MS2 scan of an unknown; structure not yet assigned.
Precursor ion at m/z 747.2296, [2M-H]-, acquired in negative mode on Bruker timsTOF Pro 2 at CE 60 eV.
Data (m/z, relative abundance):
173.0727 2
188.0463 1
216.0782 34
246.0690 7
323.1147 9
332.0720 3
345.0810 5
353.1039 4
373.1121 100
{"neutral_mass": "374.1190", "formula": "C18H16F2N4O3", "rdbe": "12", "name": "1-cyclopropyl-N-{[5-(difluoromethoxy)pyridin-2-yl]methyl}-2-oxo-2,3-dihydro-1H-1,3-benzodiazole-5-carboxamide", "smiles": "O=C(NCc1ccc(OC(F)F)cn1)c1ccc2c(c1)[nH]c(=O)n2C1CC1"}
